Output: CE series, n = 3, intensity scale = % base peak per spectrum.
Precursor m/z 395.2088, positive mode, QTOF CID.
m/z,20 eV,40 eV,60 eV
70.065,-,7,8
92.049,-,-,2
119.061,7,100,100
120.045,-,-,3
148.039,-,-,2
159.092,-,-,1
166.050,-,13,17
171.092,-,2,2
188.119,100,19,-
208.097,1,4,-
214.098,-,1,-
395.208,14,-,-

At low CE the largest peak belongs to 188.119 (C11H14N3+); by high CE, 119.061 (C7H7N2+) is largest.
1. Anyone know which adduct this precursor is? [M+H]+
2. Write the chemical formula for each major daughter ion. 188.119 C11H14N3+, 166.050 C8H8NO3+, 119.061 C7H7N2+
3. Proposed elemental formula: C22H26N4O3
4. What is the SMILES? c1ccc2[nH]c(C3CCCN3C(=O)c3[nH]c(C)c(C(=O)OC(C)C)c3C)nc2c1
